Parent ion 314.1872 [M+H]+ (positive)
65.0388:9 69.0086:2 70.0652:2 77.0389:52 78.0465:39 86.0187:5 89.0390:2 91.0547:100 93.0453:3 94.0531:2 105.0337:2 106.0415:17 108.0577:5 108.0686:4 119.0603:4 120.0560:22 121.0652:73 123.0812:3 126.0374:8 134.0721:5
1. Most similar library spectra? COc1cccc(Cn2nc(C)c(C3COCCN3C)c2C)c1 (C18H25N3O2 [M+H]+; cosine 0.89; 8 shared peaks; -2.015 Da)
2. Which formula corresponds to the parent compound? C18H23N3O2
3. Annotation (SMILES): C1CCCN1c1ncccc1NCc1cc(OC)ccc1OC
4. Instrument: Bruker timsTOF Pro 2
5. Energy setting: 60 eV
6. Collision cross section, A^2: 176.8
